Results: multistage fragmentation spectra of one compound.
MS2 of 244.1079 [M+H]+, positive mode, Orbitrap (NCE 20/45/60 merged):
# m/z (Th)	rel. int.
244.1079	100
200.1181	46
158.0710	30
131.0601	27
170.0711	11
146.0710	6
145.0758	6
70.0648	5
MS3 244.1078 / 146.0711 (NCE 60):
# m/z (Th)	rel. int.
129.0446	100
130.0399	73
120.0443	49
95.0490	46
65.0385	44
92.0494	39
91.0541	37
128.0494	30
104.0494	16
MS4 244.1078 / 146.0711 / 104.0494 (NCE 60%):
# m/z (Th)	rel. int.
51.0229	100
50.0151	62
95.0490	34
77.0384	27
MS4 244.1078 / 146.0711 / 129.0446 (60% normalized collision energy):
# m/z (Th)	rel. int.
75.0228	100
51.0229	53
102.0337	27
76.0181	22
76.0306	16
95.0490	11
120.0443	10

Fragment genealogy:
C13H14N3O2+, minus C5H6O2 gives C8H8N3+, minus CH2N2 gives C7H6N+
C13H14N3O2+, minus C5H6O2 gives C8H8N3+, minus H3N gives C8H5N2+
1. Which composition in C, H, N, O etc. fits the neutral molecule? C13H13N3O2
2. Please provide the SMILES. O=C(O)C1CCCN1c1ncnc2ccccc12
3. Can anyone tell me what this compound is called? 1-(quinazolin-4-yl)pyrrolidine-2-carboxylic acid
